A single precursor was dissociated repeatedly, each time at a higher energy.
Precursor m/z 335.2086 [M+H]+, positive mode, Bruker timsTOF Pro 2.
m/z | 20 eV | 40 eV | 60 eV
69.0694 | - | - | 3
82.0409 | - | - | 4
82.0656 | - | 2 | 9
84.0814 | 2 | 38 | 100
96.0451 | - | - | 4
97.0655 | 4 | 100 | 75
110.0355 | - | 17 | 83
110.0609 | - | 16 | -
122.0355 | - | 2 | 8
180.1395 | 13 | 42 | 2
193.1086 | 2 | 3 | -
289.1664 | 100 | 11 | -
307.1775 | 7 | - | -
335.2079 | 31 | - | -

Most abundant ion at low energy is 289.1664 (C15H21N4O2+); at high energy it is 84.0814 (C5H10N+).
Formula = C17H26N4O3
Smiles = CCOC(=O)c1ncn(C2CCN(C(=O)C3CC3CC)CC2)c1N
Name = rac-ethyl 5-amino-1-{1-[(1R,2R)-2-ethylcyclopropanecarbonyl]piperidin-4-yl}-1H-imidazole-4-carboxylate
